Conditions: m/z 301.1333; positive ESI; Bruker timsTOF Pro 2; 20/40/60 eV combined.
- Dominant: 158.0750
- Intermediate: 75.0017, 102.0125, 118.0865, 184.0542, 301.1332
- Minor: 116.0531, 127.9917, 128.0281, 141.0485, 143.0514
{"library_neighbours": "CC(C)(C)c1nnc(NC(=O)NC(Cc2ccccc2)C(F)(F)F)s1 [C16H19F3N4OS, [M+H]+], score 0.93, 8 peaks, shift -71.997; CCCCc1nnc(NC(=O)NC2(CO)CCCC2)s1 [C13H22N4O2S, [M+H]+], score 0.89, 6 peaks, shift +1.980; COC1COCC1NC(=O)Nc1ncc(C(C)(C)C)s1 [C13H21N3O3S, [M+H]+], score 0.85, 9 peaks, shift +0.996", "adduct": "[M+H]+", "formula": "C12H20N4O3S", "precursor_ion": "C12H21N4O3S+", "smiles": "C(O)C1(NC(=O)Nc2nnc(C(C)(C)C)s2)CCOC1", "name": "3-(5-tert-butyl-1,3,4-thiadiazol-2-yl)-1-[3-(hydroxymethyl)oxolan-3-yl]urea"}
